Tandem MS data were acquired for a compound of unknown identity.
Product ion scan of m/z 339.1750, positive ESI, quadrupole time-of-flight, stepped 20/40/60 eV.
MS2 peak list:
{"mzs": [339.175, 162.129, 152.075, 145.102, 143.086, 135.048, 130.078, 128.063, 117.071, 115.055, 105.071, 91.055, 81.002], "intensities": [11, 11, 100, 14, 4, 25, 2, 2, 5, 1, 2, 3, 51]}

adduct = [M+H]+
neutral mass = 338.1664
precursor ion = C17H27N2O3S+
fragments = 162.129 C11H16N+; 152.075 C5H14NO2S+; 145.102 C11H13+; 143.086 C11H11+; 135.048 C5H11O2S+; 117.071 C9H9+; 81.002 CH5O2S+
diagnostic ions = 91.055 = benzyl/tropylium
formula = C17H26N2O3S
rdbe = 6
groups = urea, benzene ring
smiles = CC(CCS(C)(=O)=O)NC(=O)NCC1(C)Cc2ccccc2C1
